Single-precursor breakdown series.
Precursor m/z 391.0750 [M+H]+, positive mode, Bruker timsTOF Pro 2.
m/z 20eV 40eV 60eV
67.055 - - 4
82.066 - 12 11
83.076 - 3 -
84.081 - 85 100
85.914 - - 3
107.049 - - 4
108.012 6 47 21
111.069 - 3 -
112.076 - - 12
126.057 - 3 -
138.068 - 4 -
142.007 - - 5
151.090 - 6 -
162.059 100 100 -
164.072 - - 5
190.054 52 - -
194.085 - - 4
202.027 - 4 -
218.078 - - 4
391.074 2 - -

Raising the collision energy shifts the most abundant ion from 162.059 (C6H12NO2S+) to 84.081 (C5H10N+).
FRAGMENTS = 190.054 C7H12NO3S+, 162.059 C6H12NO2S+, 112.076 C6H10NO+, 108.012 C2H6NO2S+, 84.081 C5H10N+, 82.066 C5H8N+
FORMULA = C15H19ClN2O6S
NAME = 2-[2-chloro-4-(1-methanesulfonylpiperidine-4-amido)phenoxy]acetic acid
SMILES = CS(=O)(=O)N1CCC(C(=O)Nc2ccc(OCC(=O)O)c(Cl)c2)CC1
